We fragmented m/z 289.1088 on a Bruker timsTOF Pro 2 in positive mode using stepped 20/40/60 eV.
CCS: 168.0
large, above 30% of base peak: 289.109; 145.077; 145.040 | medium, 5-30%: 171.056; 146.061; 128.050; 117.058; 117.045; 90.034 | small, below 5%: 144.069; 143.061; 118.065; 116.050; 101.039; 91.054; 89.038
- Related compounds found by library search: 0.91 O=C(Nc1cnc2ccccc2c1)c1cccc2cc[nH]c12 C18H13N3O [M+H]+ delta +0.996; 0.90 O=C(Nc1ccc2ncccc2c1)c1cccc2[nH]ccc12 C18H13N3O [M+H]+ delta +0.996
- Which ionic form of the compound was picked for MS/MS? [M+H]+
- Neutral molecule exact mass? 288.1011
- Formulas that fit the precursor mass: C17H12N4O (+1.4 ppm), C9H22ClN2O4P (+3.3 ppm), C14H18F2O2S (+6.8 ppm); 37 CHNOPSFCl formulas within 10 ppm
- Which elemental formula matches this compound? C17H12N4O
- 2D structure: O=C(Nc1ccc2ncccc2c1)c1cccc2cn[nH]c12
